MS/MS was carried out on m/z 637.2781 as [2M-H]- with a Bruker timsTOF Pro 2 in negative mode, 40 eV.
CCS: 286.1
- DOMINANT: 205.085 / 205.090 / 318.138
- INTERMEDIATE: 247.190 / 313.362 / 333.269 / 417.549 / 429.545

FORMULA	C17H21NO5
SMILES	O=C(O)C1COCCN1C(=O)c1cccc(OC2CCCC2)c1
